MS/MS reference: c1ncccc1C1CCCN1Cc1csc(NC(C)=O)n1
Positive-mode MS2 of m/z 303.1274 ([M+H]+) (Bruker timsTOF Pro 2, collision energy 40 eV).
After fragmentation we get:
70.9950 = 3; 80.0497 = 8; 86.0058 = 4; 96.0443 = 4; 106.0656 = 3; 113.0171 = 100; 130.0653 = 3; 132.0810 = 6; 147.0921 = 2; 149.1081 = 18; 155.0279 = 28
